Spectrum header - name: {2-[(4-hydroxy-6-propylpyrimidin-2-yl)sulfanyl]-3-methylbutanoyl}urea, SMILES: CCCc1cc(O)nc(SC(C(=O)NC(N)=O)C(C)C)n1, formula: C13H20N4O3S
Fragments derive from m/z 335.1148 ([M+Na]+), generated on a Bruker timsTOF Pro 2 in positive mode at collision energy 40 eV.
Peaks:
mz:
75.024 100.078 121.065 122.062 129.076 132.961 149.059 149.062 165.066 171.061 212.142 225.107 226.103 226.106 253.101 253.112
Height:
4 7 5 6 5 5 5 7 20 7 12 100 5 5 14 10
ann:
- [C5H10NO+] - - - [C4NNaOS+] - - - - - [C11H17N2OS+] - - [C12H17N2O2S+] [C11H17N4OS+]
